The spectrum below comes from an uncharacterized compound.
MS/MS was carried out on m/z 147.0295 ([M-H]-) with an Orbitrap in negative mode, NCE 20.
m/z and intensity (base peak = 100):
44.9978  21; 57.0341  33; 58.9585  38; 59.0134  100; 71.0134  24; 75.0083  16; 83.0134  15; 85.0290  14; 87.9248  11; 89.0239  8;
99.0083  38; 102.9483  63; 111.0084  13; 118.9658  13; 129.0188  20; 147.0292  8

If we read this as [M-H]-, the neutral should be 147.0295 + 1.0073 = 148.0368 Da.
The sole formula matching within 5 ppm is C5H8O5, at -2.7 ppm with RDBE 2.
Fragments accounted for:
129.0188 C5H5O4-, loss of water (H2O)
99.0083 C4H3O3-, loss of CH4O2
75.0083 C2H3O3-, loss of C3H4O2
71.0134 C3H3O2-, loss of C2H4O3
59.0134 C2H3O2-, loss of C3H4O3; acetate or sugar cross-ring ion
57.0341 C3H5O-, loss of C2H2O4
44.9978 CHO2-, loss of C4H6O3
Can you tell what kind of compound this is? Organooxygen compounds / Carbohydrates and carbohydrate conjugates
The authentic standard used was D-Ribono-1,4-lactone, C5H8O5, SMILES C(O)C1OC(=O)C(O)C1O.
